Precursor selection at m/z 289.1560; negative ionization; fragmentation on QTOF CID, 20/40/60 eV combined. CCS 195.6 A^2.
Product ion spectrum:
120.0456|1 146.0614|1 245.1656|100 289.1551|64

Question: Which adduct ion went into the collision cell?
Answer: [M-H]-
Question: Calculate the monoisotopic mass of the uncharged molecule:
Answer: 290.1630
Question: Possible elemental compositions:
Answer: C16H22N2O3 (+0.8 ppm), C14H24F2N2S (+1.6 ppm), C14H27O4P (-4.9 ppm), C9H19FN8O2 (+6.1 ppm); 14 CHNOPSFCl formulas within 10 ppm
Question: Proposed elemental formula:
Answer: C16H22N2O3
Question: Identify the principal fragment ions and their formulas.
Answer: 245.1656 C15H21N2O-
Question: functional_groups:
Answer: carboxylic acid; amide; primary amine; benzene ring
Question: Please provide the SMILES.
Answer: C1CCCC(C(CN)NC(=O)c2ccc(C(=O)O)cc2)C1
